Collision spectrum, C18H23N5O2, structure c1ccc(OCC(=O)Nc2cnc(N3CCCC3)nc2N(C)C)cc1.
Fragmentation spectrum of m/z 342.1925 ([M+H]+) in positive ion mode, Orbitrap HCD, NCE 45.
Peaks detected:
178.108; 790
179.116; 481
194.139; 988
206.139; 685
220.155; 710
221.127; 509
234.134; 623
342.192; 999
